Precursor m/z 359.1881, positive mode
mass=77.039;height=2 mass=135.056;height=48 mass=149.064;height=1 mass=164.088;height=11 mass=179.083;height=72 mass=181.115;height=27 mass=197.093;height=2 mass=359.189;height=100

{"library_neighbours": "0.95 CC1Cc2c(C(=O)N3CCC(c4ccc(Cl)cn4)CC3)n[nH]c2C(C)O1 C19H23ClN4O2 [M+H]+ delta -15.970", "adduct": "[M+H]+", "formula": "C19H23FN4O2", "fragments": "181.115 C10H14FN2+; 179.083 C9H11N2O2+; 164.088 C10H11FN+", "smiles": "[nH]1nc(C(=O)N2CCC(c3ccc(F)cn3)CC2)c2c1C(C)OC(C)C2", "instrument": "Bruker timsTOF Pro 2", "collision_energy": "20/40/60 eV combined", "ccs": "187.1"}
